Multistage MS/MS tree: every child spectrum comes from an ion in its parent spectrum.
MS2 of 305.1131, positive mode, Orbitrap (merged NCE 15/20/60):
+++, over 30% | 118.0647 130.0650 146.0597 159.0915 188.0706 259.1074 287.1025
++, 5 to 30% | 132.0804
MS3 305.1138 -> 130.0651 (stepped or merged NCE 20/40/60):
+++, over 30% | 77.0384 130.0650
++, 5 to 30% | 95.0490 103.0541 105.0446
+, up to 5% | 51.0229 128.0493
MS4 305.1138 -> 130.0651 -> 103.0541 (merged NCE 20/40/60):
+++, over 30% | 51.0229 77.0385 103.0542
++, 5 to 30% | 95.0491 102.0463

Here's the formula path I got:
C15H17N2O5+ -(C6H9NO5)-> C9H8N+ -(CHN)-> C8H7+
What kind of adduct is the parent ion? [M+H]+. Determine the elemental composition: C15H16N2O5. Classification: Amino acids, peptides, and analogues. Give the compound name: N-(3-carboxypropanoyl)tryptophan. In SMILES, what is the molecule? O=C(O)CCC(=O)NC(Cc1c[nH]c2ccccc12)C(=O)O. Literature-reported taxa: Glycine max.
